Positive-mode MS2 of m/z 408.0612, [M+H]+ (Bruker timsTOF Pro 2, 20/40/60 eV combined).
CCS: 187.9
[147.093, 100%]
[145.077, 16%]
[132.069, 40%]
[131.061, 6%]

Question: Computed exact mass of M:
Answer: 407.0529
Question: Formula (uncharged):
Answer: C18H18ClN3O2S2
Question: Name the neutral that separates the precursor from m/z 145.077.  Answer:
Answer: C9H10ClNO2S2
Question: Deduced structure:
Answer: Cc1ccnc(C(NS(=O)(=O)c2c(C)sc3ccc(Cl)cc23)C2CC2)n1
